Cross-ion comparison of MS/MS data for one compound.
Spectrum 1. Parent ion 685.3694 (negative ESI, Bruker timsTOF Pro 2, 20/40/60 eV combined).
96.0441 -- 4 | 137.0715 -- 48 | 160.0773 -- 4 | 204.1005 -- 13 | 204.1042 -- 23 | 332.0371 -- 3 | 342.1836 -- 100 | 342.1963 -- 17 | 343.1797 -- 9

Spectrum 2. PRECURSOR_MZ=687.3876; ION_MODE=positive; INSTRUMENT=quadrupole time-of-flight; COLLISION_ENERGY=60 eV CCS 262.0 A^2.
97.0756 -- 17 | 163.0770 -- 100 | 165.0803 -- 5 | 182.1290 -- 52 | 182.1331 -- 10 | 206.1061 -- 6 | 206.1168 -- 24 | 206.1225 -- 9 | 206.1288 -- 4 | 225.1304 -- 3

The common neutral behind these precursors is 343.1883 from 685.3694 as [2M-H]-; 343.1902 from 687.3876 as [2M+H]+.
{"formula": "C19H25N3O3", "fragments": "from the [2M-H]- precursor, 342.1836 C19H24N3O3-, 204.1042 C12H14NO2-, 160.0773 C10H10NO-, 137.0715 C7H9N2O-, 96.0441 C5H6NO-", "smiles": "CC(C)c1ccc(C(=O)N2CCOCC2c2c(C)n[nH]c2C)c(O)c1", "name": "2-[3-(3,5-dimethyl-1H-pyrazol-4-yl)morpholine-4-carbonyl]-5-(propan-2-yl)phenol"}
